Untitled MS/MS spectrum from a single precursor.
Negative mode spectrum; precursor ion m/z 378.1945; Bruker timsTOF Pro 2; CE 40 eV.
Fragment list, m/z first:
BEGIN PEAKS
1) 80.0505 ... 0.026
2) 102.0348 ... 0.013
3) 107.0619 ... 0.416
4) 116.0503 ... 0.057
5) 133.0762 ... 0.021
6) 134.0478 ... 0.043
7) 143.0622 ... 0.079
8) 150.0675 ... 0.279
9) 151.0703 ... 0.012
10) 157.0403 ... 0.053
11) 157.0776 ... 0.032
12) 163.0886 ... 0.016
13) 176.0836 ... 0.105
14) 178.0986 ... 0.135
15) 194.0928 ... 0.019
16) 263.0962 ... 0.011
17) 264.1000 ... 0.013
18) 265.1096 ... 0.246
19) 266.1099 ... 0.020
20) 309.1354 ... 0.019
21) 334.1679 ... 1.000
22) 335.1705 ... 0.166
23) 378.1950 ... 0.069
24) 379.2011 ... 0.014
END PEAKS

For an [M-H]- ion, the uncharged species has mass 378.1945 + 1.0073 = 379.2018 Da.
Entry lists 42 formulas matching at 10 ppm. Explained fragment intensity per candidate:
C21H25N5O2 +2.5 ppm, 91%
C16H26ClN9 +4.8 ppm, 82%
C16H25F4N5O +5.9 ppm, 87%
C19H24F3N5 +9.0 ppm, 91%
NOTE: C21H25N5O2 and C19H24F3N5 tie on coverage -> reporting C21H25N5O2 (+2.5 ppm, RDBE 12)
Reading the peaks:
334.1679 C19H20N5O-, loss of C2H4O
265.1096 C15H13N4O-, loss of C6H11NO
178.0986 C9H12N3O-, loss of C12H12N2O
176.0836 C9H10N3O-, loss of C12H14N2O
150.0675 C7H8N3O-, loss of C14H16N2O
143.0622 C9H7N2-, loss of C12H17N3O2
107.0619 C6H7N2-, loss of C15H17N3O2
The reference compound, O1C(C)Cc2c(C(=O)N3CCN(Cc4ccc(C#N)cc4)CC3)n[nH]c2C1C, has the formula C21H25N5O2.
